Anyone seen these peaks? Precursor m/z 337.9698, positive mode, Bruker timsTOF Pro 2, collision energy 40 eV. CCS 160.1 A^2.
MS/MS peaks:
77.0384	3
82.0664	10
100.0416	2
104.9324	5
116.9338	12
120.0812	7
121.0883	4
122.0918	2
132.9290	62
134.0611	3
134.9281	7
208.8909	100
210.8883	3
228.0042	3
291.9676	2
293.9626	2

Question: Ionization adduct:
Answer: [M+H]+
Question: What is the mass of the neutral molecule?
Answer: 336.9620
Question: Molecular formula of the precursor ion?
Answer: C10H13BrNO5S+
Question: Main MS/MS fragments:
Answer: 208.8909 C4H2BrO3S+; 116.9338 C3H2Br+; 82.0664 C5H8N+; 77.0384 C6H5+
Question: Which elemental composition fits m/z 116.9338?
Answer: C3H2Br+
Question: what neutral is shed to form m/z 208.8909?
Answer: C6H11NO2
Question: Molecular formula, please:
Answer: C10H12BrNO5S
Question: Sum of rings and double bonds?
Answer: 5
Question: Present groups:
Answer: carboxylic acid, sulfonamide, piperidine, furan, aryl bromide
Question: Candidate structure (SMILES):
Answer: C(=O)(O)C1CCN(S(=O)(=O)c2ccc(Br)o2)CC1
